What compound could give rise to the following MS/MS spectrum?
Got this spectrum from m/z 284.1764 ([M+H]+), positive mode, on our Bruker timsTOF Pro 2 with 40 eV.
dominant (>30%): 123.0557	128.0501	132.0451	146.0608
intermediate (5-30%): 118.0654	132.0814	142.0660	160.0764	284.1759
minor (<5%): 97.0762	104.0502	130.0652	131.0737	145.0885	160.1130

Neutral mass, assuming [M+H]+: 284.1764 - 1.0073 = 283.1691 Da.
10 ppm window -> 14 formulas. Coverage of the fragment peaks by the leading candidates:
C9H23ClFN7 +1.3 ppm, 59%
C17H21N3O +2.3 ppm, 100%
C7H19F2N9O +3.7 ppm, 60%
C17H21N3O explains the most fragment signal, so it is taken as the formula (+2.3 ppm, 9 rings plus double bonds).
Annotated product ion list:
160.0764 C10H10NO+, loss of C7H12N2
146.0608 C9H8NO+, loss of C8H14N2
142.0660 C10H8N+, loss of C7H14N2O
132.0451 C8H6NO+, loss of C9H16N2
128.0501 C9H6N+, loss of C8H16N2O
123.0557 C6H7N2O+, loss of C11H15N
118.0654 C8H8N+, loss of C9H14N2O
Confirmed: Cc1cc(C(=O)N2CCCC(C)c3ccccc32)n(C)n1 (C17H21N3O).
